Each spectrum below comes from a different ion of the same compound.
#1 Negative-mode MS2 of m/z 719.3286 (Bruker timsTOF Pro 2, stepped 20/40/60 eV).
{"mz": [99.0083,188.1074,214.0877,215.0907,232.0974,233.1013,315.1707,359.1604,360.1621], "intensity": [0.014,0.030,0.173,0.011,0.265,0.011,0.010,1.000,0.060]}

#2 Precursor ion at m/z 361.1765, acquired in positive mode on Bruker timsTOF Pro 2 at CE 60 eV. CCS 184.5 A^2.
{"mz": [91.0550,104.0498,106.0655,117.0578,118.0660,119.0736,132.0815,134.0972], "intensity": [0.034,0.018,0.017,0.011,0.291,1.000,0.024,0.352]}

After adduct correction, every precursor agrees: 360.1679 from 719.3286 as [2M-H]-; 360.1692 from 361.1765 as [M+H]+.
formula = C19H24N2O5
fragments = from the [M+H]+ precursor, 134.0972 C9H12N+; 119.0736 C8H9N+; 118.0660 C8H8N+; 91.0550 C7H7+
smiles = CCc1ccccc1N1CC(C(=O)N2CCOC(CC(=O)O)C2)CC1=O
